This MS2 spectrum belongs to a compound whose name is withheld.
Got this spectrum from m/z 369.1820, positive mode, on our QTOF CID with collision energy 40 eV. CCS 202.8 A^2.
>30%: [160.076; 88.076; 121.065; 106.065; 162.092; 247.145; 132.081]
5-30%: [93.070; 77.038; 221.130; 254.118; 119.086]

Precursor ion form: [M+H]+
Formula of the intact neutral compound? C21H24N2O4
What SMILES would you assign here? CC(Oc1ccccc1)C(=O)Nc1ccc(CC(=O)N2CCOCC2)cc1
